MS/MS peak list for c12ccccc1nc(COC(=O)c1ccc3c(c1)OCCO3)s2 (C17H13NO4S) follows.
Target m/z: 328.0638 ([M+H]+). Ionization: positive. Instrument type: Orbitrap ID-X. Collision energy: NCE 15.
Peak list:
- picco 148.0216: 24 <C8H6NS+>
- picco 163.0390: 100 <C9H7O3+>
- picco 310.0539: 6 <C17H12NO3S+>
- picco 328.0642: 15 <C17H14NO4S+>
